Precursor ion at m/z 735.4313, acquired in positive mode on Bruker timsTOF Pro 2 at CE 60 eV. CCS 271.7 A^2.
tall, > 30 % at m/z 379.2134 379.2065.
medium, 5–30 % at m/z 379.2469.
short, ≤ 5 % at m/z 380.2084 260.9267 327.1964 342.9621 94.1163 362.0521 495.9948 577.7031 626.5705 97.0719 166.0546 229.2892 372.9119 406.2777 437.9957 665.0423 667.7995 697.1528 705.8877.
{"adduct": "[2M+Na]+", "neutral_mass": "356.2212", "formula": "C20H28N4O2", "precursor_ion": "C40H56N8NaO4+", "smiles": "CCCC(C)(CO)NC(=O)Nc1c(C)c(C2CC2)nn1-c1ccccc1"}
